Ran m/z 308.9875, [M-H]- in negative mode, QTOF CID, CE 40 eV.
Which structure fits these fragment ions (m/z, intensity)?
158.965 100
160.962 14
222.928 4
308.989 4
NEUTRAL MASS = 309.9946
FORMULA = C10H12Cl2N2O3S
FRAGMENTS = 222.928 C6H3Cl2NO2S-
RDBE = 5
GROUPS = aniline nitrogen; sulfonamide; benzene ring; morpholine; aryl chloride
NAME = N-(3,5-dichlorophenyl)morpholine-4-sulfonamide
SMILES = O=S(=O)(Nc1cc(Cl)cc(Cl)c1)N1CCOCC1
